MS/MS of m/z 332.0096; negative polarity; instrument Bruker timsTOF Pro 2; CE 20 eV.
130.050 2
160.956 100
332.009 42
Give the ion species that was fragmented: [M-H]-. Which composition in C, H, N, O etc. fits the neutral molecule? C13H13Cl2NO5. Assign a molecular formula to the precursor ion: C13H12Cl2NO5-. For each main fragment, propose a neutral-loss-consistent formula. 160.956 C6H3Cl2O-. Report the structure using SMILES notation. O=C(O)C1CN(C(=O)COc2ccc(Cl)cc2Cl)CCO1.
